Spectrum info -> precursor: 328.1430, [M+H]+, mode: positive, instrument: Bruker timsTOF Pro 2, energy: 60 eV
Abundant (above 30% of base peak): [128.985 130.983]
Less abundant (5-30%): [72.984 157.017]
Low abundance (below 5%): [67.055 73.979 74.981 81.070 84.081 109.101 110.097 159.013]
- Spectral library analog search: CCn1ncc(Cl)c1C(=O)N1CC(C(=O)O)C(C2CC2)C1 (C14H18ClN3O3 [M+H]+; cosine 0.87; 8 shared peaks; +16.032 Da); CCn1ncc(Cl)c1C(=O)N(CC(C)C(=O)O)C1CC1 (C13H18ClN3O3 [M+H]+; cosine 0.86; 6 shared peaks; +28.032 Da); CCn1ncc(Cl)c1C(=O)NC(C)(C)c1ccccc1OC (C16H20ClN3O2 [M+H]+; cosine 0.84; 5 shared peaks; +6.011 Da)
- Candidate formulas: C15H22ClN3O3 (+2.3 ppm), C13H18FN5O4 (+4.4 ppm), C8H16F3N9O2 (-6.7 ppm), C8H19ClFN9O2 (+7.0 ppm), C18H18FN3O2 (-7.9 ppm); 43 CHNOPSFCl formulas within 10 ppm
- Give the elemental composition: C15H22ClN3O3
- Report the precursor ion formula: C15H23ClN3O3+
- Substructure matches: carboxylic acid; amide; piperidine; pyrazole; aryl chloride
- Candidate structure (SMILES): CCn1ncc(Cl)c1C(=O)N1CCCC(C(C)(C)C(=O)O)C1
- Putative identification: 2-[1-(4-chloro-1-ethyl-1H-pyrazole-5-carbonyl)piperidin-3-yl]-2-methylpropanoic acid
